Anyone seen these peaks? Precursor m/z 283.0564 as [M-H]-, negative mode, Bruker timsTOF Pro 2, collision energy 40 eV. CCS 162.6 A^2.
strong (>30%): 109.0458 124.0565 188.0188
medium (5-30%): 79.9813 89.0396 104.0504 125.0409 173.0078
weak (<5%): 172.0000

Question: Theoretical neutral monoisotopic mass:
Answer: 284.0631
Question: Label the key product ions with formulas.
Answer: 188.0188 C7H7FNO2S-, 173.0078 C7H6FO2S-, 109.0458 C7H6F-, 89.0396 C7H5-, 79.9813 H2NO2S-
Question: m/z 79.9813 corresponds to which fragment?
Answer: H2NO2S-
Question: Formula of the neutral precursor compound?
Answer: C12H13FN2O3S
Question: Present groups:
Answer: sulfonamide, benzene ring, aryl fluoride
Question: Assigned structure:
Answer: Cc1cc(F)cc(S(=O)(=O)NCc2cc(C)no2)c1
Question: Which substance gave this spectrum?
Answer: 3-fluoro-5-methyl-N-[(3-methyl-1,2-oxazol-5-yl)methyl]benzene-1-sulfonamide
